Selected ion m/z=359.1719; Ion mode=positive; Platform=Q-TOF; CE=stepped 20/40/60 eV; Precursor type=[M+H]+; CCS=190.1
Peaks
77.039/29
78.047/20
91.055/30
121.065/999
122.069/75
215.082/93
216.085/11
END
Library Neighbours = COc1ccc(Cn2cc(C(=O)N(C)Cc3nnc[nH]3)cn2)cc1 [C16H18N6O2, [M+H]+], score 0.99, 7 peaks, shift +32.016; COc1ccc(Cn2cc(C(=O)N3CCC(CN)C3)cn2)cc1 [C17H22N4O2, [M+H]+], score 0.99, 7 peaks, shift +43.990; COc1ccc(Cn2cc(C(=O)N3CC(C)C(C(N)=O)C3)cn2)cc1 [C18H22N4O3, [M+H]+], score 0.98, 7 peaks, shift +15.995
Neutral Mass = 358.1641
Formula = C18H22N4O4
Diagnostic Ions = 121.065 = methoxybenzyl; 91.055 = benzyl/tropylium; 77.039 = phenyl
Name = 2-(4-{1-[(4-methoxyphenyl)methyl]-1H-pyrazole-4-carbonyl}morpholin-2-yl)acetamide
Smiles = n1cc(C(=O)N2CCOC(CC(N)=O)C2)cn1Cc1ccc(OC)cc1
